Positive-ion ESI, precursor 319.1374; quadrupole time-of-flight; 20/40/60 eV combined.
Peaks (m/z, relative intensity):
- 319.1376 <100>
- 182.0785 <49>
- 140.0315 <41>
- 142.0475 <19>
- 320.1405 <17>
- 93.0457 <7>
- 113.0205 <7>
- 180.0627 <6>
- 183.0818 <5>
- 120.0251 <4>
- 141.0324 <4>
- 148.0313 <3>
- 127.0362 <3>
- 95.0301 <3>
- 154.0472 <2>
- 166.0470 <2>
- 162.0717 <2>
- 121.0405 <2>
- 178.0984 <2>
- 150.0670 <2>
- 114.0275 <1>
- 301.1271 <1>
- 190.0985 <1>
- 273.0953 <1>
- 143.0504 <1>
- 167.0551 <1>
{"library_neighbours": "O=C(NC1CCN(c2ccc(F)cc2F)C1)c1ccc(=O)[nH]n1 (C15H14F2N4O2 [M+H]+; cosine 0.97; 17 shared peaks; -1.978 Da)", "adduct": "[M+H]+", "formula": "C16H16F2N4O", "precursor_ion": "C16H17F2N4O+", "groups": "amide; aniline nitrogen; benzene ring; pyrrolidine; aryl fluoride", "smiles": "c1c(F)ccc(N2CCC(NC(=O)c3cnc(C)cn3)C2)c1F", "name": "N-[1-(2,4-difluorophenyl)pyrrolidin-3-yl]-5-methylpyrazine-2-carboxamide"}
